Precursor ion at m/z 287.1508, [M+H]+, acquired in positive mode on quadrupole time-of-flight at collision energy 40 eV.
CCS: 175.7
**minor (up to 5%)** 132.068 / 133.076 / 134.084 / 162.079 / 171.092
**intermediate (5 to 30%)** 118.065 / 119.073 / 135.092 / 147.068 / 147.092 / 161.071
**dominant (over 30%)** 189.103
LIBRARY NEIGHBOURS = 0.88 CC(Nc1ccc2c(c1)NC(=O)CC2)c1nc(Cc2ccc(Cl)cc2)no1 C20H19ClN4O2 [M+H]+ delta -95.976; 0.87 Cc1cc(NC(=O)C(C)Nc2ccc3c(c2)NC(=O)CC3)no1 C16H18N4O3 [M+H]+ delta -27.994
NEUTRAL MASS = 286.1430
CANDIDATE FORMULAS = C15H18N4O2 (+1.9 ppm), C15H26OS2 (+3.6 ppm), C10H19ClN8 (+4.9 ppm), C9H20F2N4O4 (-6.1 ppm), C10H24FN2O4P (-7.9 ppm); 23 CHNOPSFCl formulas within 10 ppm
FORMULA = C15H18N4O2
PRECURSOR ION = C15H19N4O2+
FRAGMENTS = 189.103 C11H13N2O+, 135.092 C8H11N2+, 119.073 C8H9N+
SMILES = CCc1noc(C(C)Nc2ccc3c(c2)NC(=O)CC3)n1
NAME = 7-{[1-(3-ethyl-1,2,4-oxadiazol-5-yl)ethyl]amino}-1,2,3,4-tetrahydroquinolin-2-one
